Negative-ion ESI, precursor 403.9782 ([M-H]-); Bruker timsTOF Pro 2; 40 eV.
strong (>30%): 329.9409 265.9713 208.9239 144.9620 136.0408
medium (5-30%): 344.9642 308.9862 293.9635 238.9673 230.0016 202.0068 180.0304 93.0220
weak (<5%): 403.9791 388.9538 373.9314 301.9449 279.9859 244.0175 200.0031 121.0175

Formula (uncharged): C15H13Cl2NO6S. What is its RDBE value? 9. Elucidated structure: COc1cc(C(=O)O)cc(NS(=O)(=O)c2cc(Cl)ccc2Cl)c1OC. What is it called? 3-(2,5-dichlorobenzenesulfonamido)-4,5-dimethoxybenzoic acid.
